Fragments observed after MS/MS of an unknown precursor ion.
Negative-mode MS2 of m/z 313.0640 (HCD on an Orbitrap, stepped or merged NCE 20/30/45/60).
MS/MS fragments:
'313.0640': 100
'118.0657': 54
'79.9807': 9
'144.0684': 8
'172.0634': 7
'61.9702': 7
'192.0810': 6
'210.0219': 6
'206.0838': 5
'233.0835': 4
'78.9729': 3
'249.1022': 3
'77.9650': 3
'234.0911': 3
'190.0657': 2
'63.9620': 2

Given [M-H]-, one obtains M = 313.0640 + 1.0073 = 314.0713 Da.
There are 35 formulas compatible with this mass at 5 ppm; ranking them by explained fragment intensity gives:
C16H14N2O3S -3.9 ppm, 100%
C8H16ClFN6O2S -4.9 ppm, 93%
C10H15N6O2PS -0.7 ppm, 90%
C9H11FN8O2S +1.0 ppm, 87%
The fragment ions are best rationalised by C16H14N2O3S (delta -3.9 ppm, RDBE 11).
The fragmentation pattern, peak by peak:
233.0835 C16H11NO-, loss of H2NO2S
192.0810 C14H10N-, loss of C2H3NO3S
118.0657 C8H8N-, loss of C8H5NO3S
79.9807 H2NO2S-, loss of C16H11NO
78.9729 HNO2S-, loss of C16H12NO
77.9650 NO2S-, loss of C16H13NO
61.9702 NOS-, loss of C16H13NO2
The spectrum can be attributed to Valdecoxib, C16H14N2O3S, Cc1onc(-c2ccccc2)c1-c1ccc(S(N)(=O)=O)cc1.
Based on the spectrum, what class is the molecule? Benzene and substituted derivatives / Benzenesulfonamides
